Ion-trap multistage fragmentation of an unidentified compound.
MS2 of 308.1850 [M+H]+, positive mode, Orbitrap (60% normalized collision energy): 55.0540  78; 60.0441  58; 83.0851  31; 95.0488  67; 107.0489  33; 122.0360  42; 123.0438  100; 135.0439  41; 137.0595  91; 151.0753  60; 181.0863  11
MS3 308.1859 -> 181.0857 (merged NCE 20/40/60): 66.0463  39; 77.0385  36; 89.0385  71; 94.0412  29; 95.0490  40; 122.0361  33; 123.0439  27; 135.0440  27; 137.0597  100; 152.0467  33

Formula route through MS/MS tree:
C17H26NO4+ -(C7H13NO)-> C10H13O3+
- Molecular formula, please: C17H25NO4
- Structure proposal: CCOc1cc(CO)ccc1OCC(=O)NC1CCCCC1
